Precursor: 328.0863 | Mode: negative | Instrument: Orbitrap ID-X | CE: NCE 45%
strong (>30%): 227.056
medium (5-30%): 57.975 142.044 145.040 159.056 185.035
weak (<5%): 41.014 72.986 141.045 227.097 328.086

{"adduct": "[M-H]-", "neutral_mass": "329.0946", "precursor_ion": "C15H14N5O2S-", "formula": "C15H15N5O2S", "smiles": "CCCc1nnc(NC(=O)Cn2cnc3ccccc3c2=O)s1"}
